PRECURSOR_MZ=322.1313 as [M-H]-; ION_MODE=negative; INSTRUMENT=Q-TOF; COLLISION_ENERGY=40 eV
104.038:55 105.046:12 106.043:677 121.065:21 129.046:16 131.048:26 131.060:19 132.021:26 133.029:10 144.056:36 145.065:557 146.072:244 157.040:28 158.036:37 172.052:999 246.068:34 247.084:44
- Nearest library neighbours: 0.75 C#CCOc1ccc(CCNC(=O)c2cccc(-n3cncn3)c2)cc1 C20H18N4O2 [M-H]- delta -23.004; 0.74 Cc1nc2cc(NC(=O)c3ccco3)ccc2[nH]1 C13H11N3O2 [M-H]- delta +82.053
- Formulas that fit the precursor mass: C10H22F4N3O2P (0.0 ppm), C17H17N5O2 (+1.1 ppm), C13H23ClFN3O3 (-8.1 ppm), C14H27ClNO3P (-9.7 ppm); 34 CHNOPSFCl formulas within 10 ppm
- Elemental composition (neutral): C17H17N5O2
- Determine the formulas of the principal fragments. 144.056 C8H6N3-
- Structure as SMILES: COc1ccccc1CC(=O)Nc1cccc(-n2nnnc2C)c1
